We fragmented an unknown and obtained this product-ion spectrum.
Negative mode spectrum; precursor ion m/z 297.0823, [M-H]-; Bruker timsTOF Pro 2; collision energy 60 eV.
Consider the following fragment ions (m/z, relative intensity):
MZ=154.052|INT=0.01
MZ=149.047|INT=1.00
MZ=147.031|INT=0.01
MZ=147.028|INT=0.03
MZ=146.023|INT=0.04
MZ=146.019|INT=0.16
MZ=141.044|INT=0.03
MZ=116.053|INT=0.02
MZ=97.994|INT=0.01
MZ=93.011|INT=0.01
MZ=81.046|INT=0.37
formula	C15H14N4OS
groups	amide; benzene ring; pyrazole; thiazole
smiles	Cn1nccc1C(=O)Nc1nc(Cc2ccccc2)cs1
